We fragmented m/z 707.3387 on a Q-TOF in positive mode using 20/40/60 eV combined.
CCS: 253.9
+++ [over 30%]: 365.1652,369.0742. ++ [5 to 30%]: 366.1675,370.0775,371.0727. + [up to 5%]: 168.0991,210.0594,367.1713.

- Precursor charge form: [2M+Na]+
- Identify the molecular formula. C17H24F2N2O3
